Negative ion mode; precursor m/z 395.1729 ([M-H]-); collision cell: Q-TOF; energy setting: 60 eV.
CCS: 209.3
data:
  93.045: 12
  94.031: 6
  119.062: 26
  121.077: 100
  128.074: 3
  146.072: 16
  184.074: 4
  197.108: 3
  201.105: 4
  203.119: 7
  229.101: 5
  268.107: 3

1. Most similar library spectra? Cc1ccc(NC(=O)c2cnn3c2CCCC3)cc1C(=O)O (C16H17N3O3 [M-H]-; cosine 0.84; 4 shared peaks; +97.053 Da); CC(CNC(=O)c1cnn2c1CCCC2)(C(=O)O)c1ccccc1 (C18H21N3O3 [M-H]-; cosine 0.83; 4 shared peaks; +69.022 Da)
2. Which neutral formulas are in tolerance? C13H26ClFN8O3 (+0.3 ppm), C21H24N4O4 (+1.1 ppm), C19H32ClF2O2P (+1.3 ppm), C17H28N6OS2 (+9.0 ppm); 97 CHNOPSFCl formulas within 10 ppm
3. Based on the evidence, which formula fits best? C21H24N4O4
4. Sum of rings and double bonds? 12
5. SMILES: O=C(Nc1cccc(C(=O)N2CCCCC2C(=O)O)c1)c1n[nH]c2c1CCCC2
